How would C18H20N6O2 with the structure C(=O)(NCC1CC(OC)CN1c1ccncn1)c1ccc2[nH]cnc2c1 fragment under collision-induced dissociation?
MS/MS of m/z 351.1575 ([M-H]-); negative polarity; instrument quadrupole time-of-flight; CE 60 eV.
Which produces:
strong (>30%): 116.037 117.045 172.052
medium (5-30%): 94.040 142.041
Ion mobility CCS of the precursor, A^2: 194.2
